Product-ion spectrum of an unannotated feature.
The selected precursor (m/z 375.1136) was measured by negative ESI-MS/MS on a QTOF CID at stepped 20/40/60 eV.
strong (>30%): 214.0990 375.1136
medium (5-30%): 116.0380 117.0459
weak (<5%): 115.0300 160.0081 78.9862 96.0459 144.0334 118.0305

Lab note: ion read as [M-H]-, so M = 375.1136 + 1.0073 = 376.1209 Da.
Mass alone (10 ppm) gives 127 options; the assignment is C17H20N4O4S, error +0.9 ppm, RDBE 10.
Peak-by-peak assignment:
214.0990 C12H12N3O-, loss of C5H7NO3S
117.0459 C7H5N2-, loss of C10H14N2O4S
116.0380 C7H4N2-, loss of C10H15N2O4S
Which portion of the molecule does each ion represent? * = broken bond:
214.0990 *c1nc(C(=O)N2CCCC2)c2ccccn12
117.0459 *c1nc(*)n2ccccc12
116.0380 *c1nc(*)n2ccccc12
The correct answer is N-(1,1-dioxo-1lambda6-thiolan-3-yl)-1-(pyrrolidine-1-carbonyl)imidazo[1,5-a]pyridine-3-carboxamide, C17H20N4O4S, SMILES O=C(NC1CCS(=O)(=O)C1)c1nc(C(=O)N2CCCC2)c2ccccn12.
